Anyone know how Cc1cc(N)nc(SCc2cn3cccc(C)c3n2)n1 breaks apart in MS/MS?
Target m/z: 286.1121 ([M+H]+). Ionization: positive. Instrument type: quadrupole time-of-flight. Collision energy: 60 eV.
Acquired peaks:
Ion m/z;Intensity
119.0608;100
145.0768;46
92.0499;44
117.0577;3
91.0543;2
CCS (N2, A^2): 163.0
